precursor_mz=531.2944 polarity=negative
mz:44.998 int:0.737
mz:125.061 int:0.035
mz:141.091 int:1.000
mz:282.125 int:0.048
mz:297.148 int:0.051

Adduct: [M+HCOO]-
Top-ranked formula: C29H42O6
Annotated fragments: 297.148 C19H21O3-; 282.125 C18H18O3-; 141.091 C8H13O2-; 125.061 C7H9O2-; 44.998 CHO2-
What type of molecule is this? Steroids and steroid derivatives / Pregnane steroids
Top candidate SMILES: CC12CCC(=O)C=C1CCC1C2C(O)CC2(C)C1CCC2(O)C(=O)COC(=O)CCC1CCCC1
Proposed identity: Hydrocortisone cypionate
Instrument: Orbitrap ID-X
Collision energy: NCE 60%
